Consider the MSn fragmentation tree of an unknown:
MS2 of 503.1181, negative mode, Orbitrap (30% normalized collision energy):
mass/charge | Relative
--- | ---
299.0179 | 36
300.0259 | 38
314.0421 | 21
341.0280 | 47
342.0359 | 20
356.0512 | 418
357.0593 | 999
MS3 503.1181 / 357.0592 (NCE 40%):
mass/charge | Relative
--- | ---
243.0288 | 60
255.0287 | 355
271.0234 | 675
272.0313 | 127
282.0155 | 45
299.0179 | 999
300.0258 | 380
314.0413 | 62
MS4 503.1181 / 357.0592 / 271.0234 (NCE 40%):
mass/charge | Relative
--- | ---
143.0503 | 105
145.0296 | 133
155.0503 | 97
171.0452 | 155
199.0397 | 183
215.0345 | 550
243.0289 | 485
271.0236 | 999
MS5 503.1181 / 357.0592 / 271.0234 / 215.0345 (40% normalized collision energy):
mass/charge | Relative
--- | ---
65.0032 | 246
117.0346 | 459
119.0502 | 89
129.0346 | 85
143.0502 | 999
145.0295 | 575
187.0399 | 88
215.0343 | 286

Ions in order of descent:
C24H23O12-, minus C6H10O4 gives C18H13O8-, minus C4H6O2 gives C14H7O6-, minus C2O2 gives C12H7O4-
The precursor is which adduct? [M-H]-
Molecular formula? C24H24O12
Which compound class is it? Phenylpropanoids and polyketides > Flavonoids > Flavonoid glycosides
Q: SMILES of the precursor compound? COc1cc(O)c2c(=O)c(OC3OC(C)C(O)C(O)C3O)c(-c3ccc(O)cc3)oc2c1OC(C)=O
